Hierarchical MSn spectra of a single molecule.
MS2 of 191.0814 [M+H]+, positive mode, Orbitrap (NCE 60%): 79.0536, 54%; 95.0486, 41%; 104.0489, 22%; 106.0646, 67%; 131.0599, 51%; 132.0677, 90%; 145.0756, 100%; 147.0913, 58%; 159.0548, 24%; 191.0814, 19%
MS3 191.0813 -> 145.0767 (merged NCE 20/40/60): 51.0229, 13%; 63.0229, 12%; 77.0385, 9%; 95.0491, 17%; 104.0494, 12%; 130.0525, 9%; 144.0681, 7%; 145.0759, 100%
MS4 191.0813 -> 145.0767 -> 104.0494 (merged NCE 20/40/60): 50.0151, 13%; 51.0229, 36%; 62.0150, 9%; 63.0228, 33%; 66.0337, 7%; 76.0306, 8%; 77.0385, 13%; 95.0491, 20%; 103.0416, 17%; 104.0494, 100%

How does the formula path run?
C10H11N2O2+ -(CH2O2)-> C9H9N2+ -(C2H3N)-> C7H6N+
Anyone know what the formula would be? C10H10N2O2
Candidate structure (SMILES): Cc1nc2ccc(C(=O)O)cc2n1C
